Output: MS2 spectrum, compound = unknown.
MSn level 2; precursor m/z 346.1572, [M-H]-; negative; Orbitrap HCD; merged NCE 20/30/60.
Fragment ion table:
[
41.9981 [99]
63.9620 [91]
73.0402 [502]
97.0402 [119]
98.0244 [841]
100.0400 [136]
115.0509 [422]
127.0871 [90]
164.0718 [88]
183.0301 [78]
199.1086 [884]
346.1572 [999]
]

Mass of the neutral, [M-H]- basis: 346.1572 + 1.0073 = 347.1645 Da
Mass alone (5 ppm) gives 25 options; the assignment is C18H22FN3O3, error -0.1 ppm, RDBE 9.
The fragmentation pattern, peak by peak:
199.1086 C9H15N2O3-, loss of C9H6FN
127.0871 C6H11N2O-, loss of C12H10FNO2
115.0509 C4H7N2O2-, loss of C14H14FNO
100.0400 C4H6NO2-, loss of C14H15FN2O
98.0244 C4H4NO2-, loss of C14H17FN2O
97.0402 C4H5N2O-, loss of C14H16FNO2
41.9981 CNO-, loss of C17H21FN2O2; cyanate
Conclusion: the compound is CC(=O)NC(Cc1c[nH]c2cc(F)ccc12)C(=O)N1CCC(CO)C1, formula C18H22FN3O3.
